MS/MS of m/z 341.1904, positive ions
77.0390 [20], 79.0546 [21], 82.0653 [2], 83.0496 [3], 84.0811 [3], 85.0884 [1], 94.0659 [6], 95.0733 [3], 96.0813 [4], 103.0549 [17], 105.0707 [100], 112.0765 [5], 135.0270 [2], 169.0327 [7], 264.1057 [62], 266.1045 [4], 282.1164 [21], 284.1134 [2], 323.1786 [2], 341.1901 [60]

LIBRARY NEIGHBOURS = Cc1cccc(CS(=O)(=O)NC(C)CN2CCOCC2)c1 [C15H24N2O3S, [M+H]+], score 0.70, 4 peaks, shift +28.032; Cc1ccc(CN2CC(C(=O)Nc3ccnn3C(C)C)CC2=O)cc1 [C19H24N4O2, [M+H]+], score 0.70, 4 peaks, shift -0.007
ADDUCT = [M+H]+
NEUTRAL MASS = 340.1821
FORMULA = C17H28N2O3S
FRAGMENTS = 282.1164 C14H20NO3S+; 264.1057 C14H18NO2S+; 169.0327 C8H9O2S+; 105.0707 C8H9+; 103.0549 C8H7+; 94.0659 C6H8N+; 79.0546 C6H7+; 77.0390 C6H5+
DIAGNOSTIC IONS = 84.0811 = tetrahydropyridinium (piperidine type); 77.0390 = phenyl
GROUPS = alcohol; secondary amine; sulfonamide; benzene ring; piperidine
SMILES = CCc1ccccc1S(=O)(=O)N1CCC(CO)(NC(C)C)CC1
INSTRUMENT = Bruker timsTOF Pro 2
COLLISION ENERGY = stepped 20/40/60 eV
CCS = 176.4
